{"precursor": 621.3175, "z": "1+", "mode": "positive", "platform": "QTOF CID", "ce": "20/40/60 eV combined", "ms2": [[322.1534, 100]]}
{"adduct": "[2M+Na]+", "formula": "C17H21N3O2", "rdbe": "9"}
